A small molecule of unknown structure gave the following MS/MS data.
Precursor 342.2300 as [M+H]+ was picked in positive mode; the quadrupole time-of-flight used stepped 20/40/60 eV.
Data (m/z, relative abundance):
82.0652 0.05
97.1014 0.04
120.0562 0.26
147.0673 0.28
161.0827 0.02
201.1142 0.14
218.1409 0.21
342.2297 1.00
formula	C19H27N5O
smiles	C(C(=O)NC1CCN(c2ccc3nccn3n2)CC1)C1CCCCC1
name	2-cyclohexyl-N-(1-{imidazo[1,2-b]pyridazin-6-yl}piperidin-4-yl)acetamide
